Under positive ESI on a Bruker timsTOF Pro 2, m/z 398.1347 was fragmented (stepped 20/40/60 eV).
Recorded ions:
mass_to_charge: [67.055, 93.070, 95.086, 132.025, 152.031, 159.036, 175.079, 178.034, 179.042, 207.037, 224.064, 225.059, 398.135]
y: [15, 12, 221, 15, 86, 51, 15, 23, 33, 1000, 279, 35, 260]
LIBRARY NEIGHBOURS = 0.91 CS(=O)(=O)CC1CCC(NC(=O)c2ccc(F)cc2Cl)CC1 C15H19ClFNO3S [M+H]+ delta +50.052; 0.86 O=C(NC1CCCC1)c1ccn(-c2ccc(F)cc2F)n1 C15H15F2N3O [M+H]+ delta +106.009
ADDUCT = [M+H]+
FORMULA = C18H21F2N3O3S
PRECURSOR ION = C18H22F2N3O3S+
SMILES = CS(=O)(=O)CC1CCC(NC(=O)c2ccn(-c3ccc(F)cc3F)n2)CC1
